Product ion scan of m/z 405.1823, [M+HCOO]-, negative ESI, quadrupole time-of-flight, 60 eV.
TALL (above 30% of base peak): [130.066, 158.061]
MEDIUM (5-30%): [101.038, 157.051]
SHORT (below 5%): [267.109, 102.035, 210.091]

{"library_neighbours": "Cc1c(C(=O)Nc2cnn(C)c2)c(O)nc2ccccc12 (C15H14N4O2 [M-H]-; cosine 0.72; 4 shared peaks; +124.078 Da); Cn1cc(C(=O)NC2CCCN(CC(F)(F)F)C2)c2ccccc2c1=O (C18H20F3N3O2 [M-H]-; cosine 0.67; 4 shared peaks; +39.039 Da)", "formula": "C23H24N2O2", "smiles": "Cc1cccc(C2(NC(=O)c3cn(C)c(=O)c4ccccc34)CCCC2)c1"}
